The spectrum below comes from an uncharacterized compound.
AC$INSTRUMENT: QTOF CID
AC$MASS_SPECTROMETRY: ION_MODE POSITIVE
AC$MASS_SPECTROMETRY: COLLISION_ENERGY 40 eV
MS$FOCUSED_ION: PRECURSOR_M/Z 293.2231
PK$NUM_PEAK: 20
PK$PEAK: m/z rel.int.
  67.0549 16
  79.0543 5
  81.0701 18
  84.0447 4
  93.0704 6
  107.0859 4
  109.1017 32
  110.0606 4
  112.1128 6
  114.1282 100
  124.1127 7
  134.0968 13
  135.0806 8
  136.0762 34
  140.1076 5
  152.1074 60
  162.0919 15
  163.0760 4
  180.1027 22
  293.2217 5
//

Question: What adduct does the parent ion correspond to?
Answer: [M+H]+
Question: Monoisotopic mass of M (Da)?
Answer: 292.2151
Question: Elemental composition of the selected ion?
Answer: C17H29N2O2+
Question: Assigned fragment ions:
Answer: 152.1074 C9H14NO+, 136.0762 C8H10NO+, 114.1282 C7H16N+
Question: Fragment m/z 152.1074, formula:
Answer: C9H14NO+
Question: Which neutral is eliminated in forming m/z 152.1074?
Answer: C8H15NO
Question: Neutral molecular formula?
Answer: C17H28N2O2
Question: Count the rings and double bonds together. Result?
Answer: 5
Question: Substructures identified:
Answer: amide, lactam, long alkyl chain
Question: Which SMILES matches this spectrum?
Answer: C1CCCC2NC(=O)CC(C(=O)N3CCCCCCC3)C12
Question: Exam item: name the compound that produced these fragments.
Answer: 4-(azocane-1-carbonyl)-decahydroquinolin-2-one
